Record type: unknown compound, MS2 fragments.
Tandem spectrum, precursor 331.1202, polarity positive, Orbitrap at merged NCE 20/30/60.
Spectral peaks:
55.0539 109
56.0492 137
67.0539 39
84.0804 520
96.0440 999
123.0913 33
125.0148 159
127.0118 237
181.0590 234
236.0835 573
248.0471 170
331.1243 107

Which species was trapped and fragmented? [M+H]+. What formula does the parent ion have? C18H20ClN2O2+. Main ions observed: 236.0835 C13H15ClNO+; 125.0148 C7H6Cl+; 123.0913 C7H11N2+; 96.0440 C5H6NO+; 84.0804 C5H10N+; 67.0539 C5H7+; 56.0492 C3H6N+; 55.0539 C4H7+. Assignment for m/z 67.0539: C5H7+. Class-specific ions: 125.0148 = chlorobenzyl; 84.0804 = tetrahydropyridinium (piperidine type). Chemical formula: C18H19ClN2O2. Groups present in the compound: amide, benzene ring, pyridine, piperidine, aryl chloride. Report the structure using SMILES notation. O=C(Cc1ccc(Cl)cc1)N1CCC(Oc2ccncc2)CC1.
